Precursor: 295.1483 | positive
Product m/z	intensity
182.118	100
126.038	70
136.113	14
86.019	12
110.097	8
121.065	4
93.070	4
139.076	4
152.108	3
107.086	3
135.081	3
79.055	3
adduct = [M+H]+
candidate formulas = C15H22N2O2S (+2.8 ppm), C8H19FN8OS (+8.0 ppm), C10H20F2N6S (-9.5 ppm); 24 CHNOPSFCl formulas within 10 ppm
formula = C15H22N2O2S
smiles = Cc1nc(CN2CC(C(=O)O)C3(CCCC3)C2)sc1C
name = 2-[(4,5-dimethyl-1,3-thiazol-2-yl)methyl]-2-azaspiro[4.4]nonane-4-carboxylic acid
instrument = Bruker timsTOF Pro 2
collision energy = 40 eV
ccs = 169.1
